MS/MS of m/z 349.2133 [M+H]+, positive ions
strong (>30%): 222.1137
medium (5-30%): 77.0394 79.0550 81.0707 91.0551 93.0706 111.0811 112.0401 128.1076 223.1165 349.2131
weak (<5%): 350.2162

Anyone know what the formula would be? C19H28N2O4. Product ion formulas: 222.1137 C12H16NO3+, 128.1076 C7H14NO+, 112.0401 C5H6NO2+, 111.0811 C7H11O+, 93.0706 C7H9+, 81.0707 C6H9+, 79.0550 C6H7+, 77.0394 C6H5+. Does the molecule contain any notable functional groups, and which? amide. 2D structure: O=C(NC1CC12CCOCC2)C1CC1C(=O)NC1CC12CCOCC2. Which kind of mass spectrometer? Bruker timsTOF Pro 2. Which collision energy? stepped 20/40/60 eV. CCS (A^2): 193.2.
